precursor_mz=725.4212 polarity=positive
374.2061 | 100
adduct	[2M+Na]+
formula	C18H29N3O4
fragments	374.2061 C18H29N3NaO4+
instrument	Bruker timsTOF Pro 2
collision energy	40 eV
ccs	262.2
